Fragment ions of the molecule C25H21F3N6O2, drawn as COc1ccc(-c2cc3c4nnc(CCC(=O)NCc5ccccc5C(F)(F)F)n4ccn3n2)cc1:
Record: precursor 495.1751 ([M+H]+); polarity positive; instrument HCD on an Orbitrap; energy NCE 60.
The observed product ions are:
Ion m/z      Rel. Int.    label
======================================
105.0695     9
109.0443     3            C7H6F+
137.0394     7
159.0412     15
224.0684     2
278.1038     100          C15H12N5O+
292.1202     7
320.1142     14           C17H14N5O2+
